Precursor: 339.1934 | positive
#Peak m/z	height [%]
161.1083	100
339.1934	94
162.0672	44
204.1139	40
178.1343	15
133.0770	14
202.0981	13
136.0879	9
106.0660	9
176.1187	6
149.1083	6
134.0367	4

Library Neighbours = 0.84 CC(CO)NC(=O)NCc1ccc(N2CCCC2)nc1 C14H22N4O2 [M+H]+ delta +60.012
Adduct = [M+H]+
Neutral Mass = 338.1855
Formula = C18H22N6O
Smiles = O=C(NCc1ccc(N2CCCC2)nc1)Nc1cnc(C2CC2)nc1
Instrument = Bruker timsTOF Pro 2
Collision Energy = stepped 20/40/60 eV
Ccs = 196.3
